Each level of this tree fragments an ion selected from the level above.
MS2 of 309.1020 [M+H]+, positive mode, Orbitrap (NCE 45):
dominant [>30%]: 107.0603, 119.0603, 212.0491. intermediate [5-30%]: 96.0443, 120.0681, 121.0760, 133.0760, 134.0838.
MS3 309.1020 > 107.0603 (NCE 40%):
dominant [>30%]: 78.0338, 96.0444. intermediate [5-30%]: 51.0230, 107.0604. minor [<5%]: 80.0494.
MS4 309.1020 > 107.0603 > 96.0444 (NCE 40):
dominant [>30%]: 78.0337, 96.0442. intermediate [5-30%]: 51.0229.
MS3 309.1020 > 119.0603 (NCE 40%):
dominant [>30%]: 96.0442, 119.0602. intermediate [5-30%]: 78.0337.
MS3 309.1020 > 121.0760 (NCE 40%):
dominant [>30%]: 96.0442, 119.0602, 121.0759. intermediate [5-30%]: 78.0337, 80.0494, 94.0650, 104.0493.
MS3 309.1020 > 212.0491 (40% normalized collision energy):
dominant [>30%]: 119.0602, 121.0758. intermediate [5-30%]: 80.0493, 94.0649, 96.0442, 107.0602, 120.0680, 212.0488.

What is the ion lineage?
C13H17N4O3S+ -(C7H10N2O3S)-> C6H7N2+
C13H17N4O3S+ -(C6H10N2O3S)-> C7H7N2+
C13H17N4O3S+ -(C6H8N2O3S)-> C7H9N2+
C13H17N4O3S+ -(C5H7NO)-> C8H10N3O2S+
FORMULA	C13H16N4O3S
SMILES	Cc1noc(C)c1S(=O)(=O)NC1CN(c2ccccn2)C1
NAME	3,5-dimethyl-N-[1-(pyridin-2-yl)azetidin-3-yl]-1,2-oxazole-4-sulfonamide
